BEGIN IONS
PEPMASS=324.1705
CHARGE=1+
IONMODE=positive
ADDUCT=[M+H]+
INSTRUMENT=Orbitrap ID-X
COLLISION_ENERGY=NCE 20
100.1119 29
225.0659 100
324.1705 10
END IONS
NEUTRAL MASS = 323.1634
FORMULA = C19H21N3O2
GROUPS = amide; benzene ring; pyridine
SMILES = O=C(Nc1ccccc1C(=O)N1CCCCCC1)c1ccncc1
NAME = N-[2-(1-azepanylcarbonyl)phenyl]isonicotinamide
